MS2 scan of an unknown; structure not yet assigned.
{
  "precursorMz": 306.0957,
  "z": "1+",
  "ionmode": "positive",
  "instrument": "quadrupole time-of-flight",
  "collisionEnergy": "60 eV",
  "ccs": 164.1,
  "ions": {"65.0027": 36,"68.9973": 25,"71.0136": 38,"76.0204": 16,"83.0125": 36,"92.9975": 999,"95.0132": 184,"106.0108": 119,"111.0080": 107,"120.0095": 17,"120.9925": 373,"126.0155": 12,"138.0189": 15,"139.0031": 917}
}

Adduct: [M+H]+
Formula: C13H14F3NO4
Groups: carboxylic acid; amide; furan; trifluoromethyl
Smiles: O=C(O)c1coc(C(=O)N(CC2CCC2)CC(F)(F)F)c1
